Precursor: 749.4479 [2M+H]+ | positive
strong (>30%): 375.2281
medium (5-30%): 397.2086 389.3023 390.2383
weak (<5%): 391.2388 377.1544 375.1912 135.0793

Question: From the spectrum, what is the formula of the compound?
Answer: C21H30N2O4
Question: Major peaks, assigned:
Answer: 375.2281 C21H31N2O4+
Question: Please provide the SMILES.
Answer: CCOc1ccc(C2CC2NC(=O)N2CCOC3(CCOCC3)CC2)cc1
Question: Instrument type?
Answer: Bruker timsTOF Pro 2
Question: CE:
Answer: 20 eV
Question: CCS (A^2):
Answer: 272.6
